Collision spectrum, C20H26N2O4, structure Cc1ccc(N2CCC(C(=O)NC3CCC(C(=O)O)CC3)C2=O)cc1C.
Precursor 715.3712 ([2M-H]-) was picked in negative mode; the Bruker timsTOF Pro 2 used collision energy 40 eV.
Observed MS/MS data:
142.0875	106
168.0672	92
188.1082	37
357.1814	999
CCS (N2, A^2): 272.4
